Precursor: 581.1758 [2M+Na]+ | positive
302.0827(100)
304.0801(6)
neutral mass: 279.0929
formula: C14H17NO3S
rdbe: 7
instrument: Bruker timsTOF Pro 2
collision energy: stepped 20/40/60 eV
ccs: 239.3
